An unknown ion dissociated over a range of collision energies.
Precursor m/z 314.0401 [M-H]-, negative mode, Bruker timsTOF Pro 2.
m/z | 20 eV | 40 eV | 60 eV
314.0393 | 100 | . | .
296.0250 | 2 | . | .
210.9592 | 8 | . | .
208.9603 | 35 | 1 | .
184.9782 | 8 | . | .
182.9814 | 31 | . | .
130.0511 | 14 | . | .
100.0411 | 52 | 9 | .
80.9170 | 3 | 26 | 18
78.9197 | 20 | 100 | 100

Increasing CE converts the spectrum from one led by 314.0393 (C13H17BrNO3-) to one led by 78.9197 (Br-).
1. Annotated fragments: 208.9603 C9H6BrO-, 182.9814 C8H8Br-, 130.0511 C5H8NO3-, 100.0411 C4H6NO2-, 78.9197 Br-
2. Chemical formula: C13H18BrNO3
3. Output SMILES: Cc1cc(Br)ccc1CC(=O)NC(C)(CO)CO
4. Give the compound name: 2-(4-bromo-2-methylphenyl)-N-(1,3-dihydroxy-2-methylpropan-2-yl)acetamide
